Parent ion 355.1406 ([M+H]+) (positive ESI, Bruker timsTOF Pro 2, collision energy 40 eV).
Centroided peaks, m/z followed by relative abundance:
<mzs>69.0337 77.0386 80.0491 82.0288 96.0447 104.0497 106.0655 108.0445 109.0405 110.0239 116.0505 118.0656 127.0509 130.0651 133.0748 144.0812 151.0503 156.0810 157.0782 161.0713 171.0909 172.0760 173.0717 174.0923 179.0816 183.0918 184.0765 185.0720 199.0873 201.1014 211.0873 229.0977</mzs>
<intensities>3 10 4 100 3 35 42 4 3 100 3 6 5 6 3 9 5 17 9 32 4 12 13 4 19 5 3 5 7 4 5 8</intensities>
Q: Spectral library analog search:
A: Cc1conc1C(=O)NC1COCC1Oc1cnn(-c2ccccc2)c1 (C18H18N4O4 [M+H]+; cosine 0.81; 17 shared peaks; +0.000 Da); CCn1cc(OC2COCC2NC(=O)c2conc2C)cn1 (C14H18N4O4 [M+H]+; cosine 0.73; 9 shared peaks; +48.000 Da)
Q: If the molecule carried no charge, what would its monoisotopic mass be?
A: 354.1328
Q: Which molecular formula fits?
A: C18H18N4O4
Q: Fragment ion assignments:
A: 179.0816 C9H11N2O2+; 173.0717 C10H9N2O+; 161.0713 C9H9N2O+; 110.0239 C5H4NO2+; 82.0288 C4H4NO+
Q: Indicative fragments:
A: 77.0386 = phenyl
Q: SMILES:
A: c1cccc(-n2cc(OC3COCC3NC(=O)c3conc3C)cn2)c1
